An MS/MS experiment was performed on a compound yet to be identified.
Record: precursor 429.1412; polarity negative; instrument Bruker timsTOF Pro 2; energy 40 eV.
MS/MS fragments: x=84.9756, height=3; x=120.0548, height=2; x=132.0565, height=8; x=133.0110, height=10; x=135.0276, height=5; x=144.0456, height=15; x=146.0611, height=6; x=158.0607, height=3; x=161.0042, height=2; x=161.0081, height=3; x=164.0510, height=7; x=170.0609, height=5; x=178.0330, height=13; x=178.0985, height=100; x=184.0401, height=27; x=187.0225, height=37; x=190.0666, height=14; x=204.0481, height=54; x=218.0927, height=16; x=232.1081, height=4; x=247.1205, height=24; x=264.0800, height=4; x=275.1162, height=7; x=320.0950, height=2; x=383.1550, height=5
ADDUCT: [M-H]-
FRAGMENTS: 247.1205 C12H15N4O2-, 204.0481 C11H10NOS-, 187.0225 C11H7OS-, 184.0401 C11H6NO2-, 178.0985 C9H12N3O-
FORMULA: C21H23FN4O3S
SMILES: O=C(Nc1ccc(N2CCOCC2)cn1)C1CSC(Cc2ccccc2F)C(=O)N1
NAME: 6-[(2-fluorophenyl)methyl]-N-[5-(morpholin-4-yl)pyridin-2-yl]-5-oxothiomorpholine-3-carboxamide
